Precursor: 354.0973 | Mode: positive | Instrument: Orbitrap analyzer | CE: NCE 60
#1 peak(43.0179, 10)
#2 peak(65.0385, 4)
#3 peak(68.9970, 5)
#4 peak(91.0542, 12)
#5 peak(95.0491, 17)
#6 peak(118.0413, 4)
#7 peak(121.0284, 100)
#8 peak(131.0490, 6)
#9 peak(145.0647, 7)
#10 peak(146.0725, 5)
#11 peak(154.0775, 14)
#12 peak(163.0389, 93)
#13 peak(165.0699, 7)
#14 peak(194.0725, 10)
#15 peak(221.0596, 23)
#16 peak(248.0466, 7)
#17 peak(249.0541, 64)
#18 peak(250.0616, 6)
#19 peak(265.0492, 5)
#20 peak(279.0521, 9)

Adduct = [M+H]+
Candidate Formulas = C10H17FN5O6P (-0.1 ppm), C19H15NO6 (+0.2 ppm), C8H19F3N5O3PS (+0.5 ppm), C15H19F4NS2 (+1.5 ppm), C11H20Cl2F3N3O2 (+4.4 ppm); 48 CHNOPSFCl formulas within 5 ppm
Formula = C19H15NO6
Diagnostic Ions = 91.0542 = benzyl/tropylium
Smiles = CC(=O)CC(c1ccc([N+](=O)[O-])cc1)c1c(O)c2ccccc2oc1=O
Name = Acenocoumarol
